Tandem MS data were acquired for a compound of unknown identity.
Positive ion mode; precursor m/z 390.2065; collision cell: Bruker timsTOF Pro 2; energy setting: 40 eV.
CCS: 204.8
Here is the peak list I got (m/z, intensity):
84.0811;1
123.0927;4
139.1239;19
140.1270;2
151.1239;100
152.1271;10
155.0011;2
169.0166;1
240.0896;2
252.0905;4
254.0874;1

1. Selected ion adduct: [M+H]+
2. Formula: C20H28ClN5O
3. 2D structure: CCc1nn(C)c(CC)c1CNc1ncc(C(=O)N2CCCCC2)cc1Cl
